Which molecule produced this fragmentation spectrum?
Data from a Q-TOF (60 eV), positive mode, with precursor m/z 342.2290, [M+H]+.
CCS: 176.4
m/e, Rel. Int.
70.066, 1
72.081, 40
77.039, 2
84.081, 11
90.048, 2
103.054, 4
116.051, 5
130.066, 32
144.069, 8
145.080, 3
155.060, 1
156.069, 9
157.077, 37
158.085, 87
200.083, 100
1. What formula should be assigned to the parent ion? C19H28N5O+
2. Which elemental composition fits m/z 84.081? C5H10N+
3. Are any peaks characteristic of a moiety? 77.039 = phenyl
4. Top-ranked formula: C19H27N5O
5. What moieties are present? tertiary amine; urea; benzene ring; pyrrolidine; imidazole
6. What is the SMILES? CCN(C)CC1CCN(C(=O)NCc2cccc(-n3ccnc3)c2)C1
